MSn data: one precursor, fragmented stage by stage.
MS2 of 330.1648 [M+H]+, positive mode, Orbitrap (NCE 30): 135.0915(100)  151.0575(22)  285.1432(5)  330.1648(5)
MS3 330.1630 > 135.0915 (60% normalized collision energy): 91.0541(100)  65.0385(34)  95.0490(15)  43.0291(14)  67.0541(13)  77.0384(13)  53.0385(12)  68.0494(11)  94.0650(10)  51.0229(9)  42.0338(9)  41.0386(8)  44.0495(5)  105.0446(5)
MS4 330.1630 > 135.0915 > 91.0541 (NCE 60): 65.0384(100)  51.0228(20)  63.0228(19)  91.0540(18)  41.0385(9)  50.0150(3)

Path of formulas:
C18H24N3OS+ -(C10H13NOS)-> C8H11N2+ -(CH4N2)-> C7H7+
Q: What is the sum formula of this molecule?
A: C18H23N3OS
Q: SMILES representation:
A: Cn1nc(CNC(=O)C2(c3cccs3)CCCC2)cc1C1CC1
